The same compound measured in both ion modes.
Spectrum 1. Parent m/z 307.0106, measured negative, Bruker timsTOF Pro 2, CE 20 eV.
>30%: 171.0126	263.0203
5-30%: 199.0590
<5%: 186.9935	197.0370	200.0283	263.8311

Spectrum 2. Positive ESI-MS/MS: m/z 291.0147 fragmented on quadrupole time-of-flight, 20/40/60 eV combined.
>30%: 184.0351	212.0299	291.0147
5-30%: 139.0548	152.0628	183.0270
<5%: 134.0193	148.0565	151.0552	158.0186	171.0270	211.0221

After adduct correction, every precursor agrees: 308.0179 from 307.0106 as [M-H]-, 308.0180 from 291.0147 as [M+H-H2O]+.
So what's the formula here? C14H12O4S2
Assigned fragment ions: from the [M-H]- precursor, 263.0203 C13H11O2S2-; 200.0283 C12H8OS-
Top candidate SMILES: CS(=O)(=O)c1ccc(Sc2ccccc2C(=O)O)cc1
